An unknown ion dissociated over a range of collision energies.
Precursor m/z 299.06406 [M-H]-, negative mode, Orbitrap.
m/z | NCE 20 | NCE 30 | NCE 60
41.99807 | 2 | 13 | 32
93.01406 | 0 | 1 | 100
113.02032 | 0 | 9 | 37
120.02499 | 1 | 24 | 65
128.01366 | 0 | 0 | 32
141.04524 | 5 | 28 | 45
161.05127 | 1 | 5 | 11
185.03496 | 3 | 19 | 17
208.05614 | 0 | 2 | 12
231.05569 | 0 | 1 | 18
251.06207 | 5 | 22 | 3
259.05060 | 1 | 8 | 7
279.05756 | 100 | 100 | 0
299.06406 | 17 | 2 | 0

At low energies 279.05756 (C16H8FN2O2-) dominates the spectrum; 93.01406 (C6H2F-) does so at high energies.
{"fragments": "279.05756 C16H8FN2O2-, 251.06207 C15H8FN2O-, 231.05569 C15H7N2O-, 185.03496 C10H5N2O2-, 161.05127 C9H6FN2-, 141.04524 C9H5N2-, 120.02499 C7H3FN-, 113.02032 C6H3F2-", "formula": "C16H10F2N2O2", "smiles": "O=C(Nc1nc(-c2ccccc2)co1)c1ccc(F)cc1F"}
